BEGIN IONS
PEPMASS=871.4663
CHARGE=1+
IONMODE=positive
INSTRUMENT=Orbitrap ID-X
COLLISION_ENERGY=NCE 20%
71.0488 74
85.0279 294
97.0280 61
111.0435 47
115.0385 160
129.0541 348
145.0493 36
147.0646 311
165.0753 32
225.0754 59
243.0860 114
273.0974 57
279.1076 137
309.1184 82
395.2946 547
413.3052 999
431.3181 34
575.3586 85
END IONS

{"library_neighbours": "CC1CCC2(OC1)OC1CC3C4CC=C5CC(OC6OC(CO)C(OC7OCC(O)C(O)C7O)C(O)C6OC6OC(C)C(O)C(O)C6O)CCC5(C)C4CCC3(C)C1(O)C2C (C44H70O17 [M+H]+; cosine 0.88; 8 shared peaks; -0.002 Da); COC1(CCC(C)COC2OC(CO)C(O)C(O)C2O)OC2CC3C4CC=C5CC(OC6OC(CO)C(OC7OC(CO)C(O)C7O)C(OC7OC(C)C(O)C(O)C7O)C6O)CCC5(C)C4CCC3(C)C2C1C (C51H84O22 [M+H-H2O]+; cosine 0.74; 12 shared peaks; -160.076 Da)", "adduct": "[M+H]+", "formula": "C44H70O17", "np_class": "Terpenoids / Steroids", "name": "PolyphyllinH", "smiles": "CC1CCC2(OC1)OC1CC3C4CC=C5CC(OC6OC(CO)C(OC7OC(CO)C(O)C7O)C(O)C6OC6OC(C)C(O)C(O)C6O)CCC5(C)C4CCC3(C)C1(O)C2C", "main_family": "Melanthiaceae"}
